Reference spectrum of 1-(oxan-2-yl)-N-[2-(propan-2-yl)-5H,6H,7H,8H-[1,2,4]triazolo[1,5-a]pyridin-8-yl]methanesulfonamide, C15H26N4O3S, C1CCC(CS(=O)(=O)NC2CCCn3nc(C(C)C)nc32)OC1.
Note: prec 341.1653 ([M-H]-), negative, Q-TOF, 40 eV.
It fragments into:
ABUNDANT [over 30%]: 110.0723 [C5H8N3-] | LESS ABUNDANT [5 to 30%]: 63.9628 [O2S-] 79.9815 [H2NO2S-] 94.0406 [C4H4N3-] 95.0482 178.0500 178.0541 [C6H12NO3S-] 341.1662 [C15H25N4O3S-]
Ion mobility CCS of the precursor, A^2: 183.8
